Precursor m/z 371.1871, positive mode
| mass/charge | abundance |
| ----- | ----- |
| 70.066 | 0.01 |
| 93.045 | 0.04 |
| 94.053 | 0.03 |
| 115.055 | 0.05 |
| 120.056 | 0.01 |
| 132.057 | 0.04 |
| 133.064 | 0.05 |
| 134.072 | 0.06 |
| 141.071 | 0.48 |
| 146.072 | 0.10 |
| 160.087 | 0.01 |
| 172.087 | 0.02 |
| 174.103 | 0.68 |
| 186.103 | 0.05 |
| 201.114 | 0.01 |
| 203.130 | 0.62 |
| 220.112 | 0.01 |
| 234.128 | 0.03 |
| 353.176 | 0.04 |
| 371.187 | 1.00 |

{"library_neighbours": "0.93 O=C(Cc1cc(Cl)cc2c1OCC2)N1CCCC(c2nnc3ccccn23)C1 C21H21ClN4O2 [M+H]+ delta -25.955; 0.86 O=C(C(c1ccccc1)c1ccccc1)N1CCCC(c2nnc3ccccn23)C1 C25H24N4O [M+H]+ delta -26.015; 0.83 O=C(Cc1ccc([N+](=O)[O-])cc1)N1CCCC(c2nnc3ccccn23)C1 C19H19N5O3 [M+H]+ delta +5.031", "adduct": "[M+H]+", "candidate_formulas": "C23H22N4O (+1.2 ppm), C19H27FO6 (+1.8 ppm), C23H30S2 (+2.5 ppm); 64 CHNOPSFCl formulas within 10 ppm", "formula": "C23H22N4O", "groups": "amide, benzene ring, pyridine, piperidine", "smiles": "O=C(Cc1cccc2ccccc12)N1CCCC(c2nnc3ccccn23)C1", "instrument": "Bruker timsTOF Pro 2", "collision_energy": "stepped 20/40/60 eV", "ccs": "174.5"}
